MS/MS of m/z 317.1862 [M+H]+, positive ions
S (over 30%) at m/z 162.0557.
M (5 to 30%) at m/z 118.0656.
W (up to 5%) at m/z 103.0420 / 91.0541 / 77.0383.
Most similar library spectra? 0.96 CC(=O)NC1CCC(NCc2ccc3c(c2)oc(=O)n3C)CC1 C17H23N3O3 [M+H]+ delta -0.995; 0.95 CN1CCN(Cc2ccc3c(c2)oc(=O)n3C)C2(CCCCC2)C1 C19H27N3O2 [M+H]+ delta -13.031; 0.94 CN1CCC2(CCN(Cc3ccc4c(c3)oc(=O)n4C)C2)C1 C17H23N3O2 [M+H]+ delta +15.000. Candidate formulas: C9H26FN6O3P (+0.4 ppm), C18H24N2O3 (+0.7 ppm), C15H28ClF3O (+2.7 ppm), C15H25FN2O4 (-2.9 ppm), C12H25N6O2P (+4.0 ppm); 25 CHNOPSFCl formulas within 10 ppm. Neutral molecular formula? C18H24N2O3. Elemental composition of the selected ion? C18H25N2O3+. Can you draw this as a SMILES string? Cn1c(=O)oc2cc(CNC3CCOC4(CCCC4)C3)ccc21. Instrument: Bruker timsTOF Pro 2. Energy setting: 40 eV. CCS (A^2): 183.1.
